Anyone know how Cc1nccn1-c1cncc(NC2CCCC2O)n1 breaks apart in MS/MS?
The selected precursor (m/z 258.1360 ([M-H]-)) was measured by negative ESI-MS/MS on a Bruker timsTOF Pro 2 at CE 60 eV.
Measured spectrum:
81.0466 100
106.0414 21
174.0779 10
92.0258 3
CCS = 160.5
